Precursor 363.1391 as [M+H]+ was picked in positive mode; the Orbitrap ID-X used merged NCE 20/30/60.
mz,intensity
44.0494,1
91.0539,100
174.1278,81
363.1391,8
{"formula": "C20H24Cl2N2", "groups": "secondary amine; tertiary amine; benzene ring; piperidine; aryl chloride", "smiles": "Clc1ccc(CCNC2CCN(Cc3ccccc3)CC2)c(Cl)c1", "name": "NAE-IN-M22"}
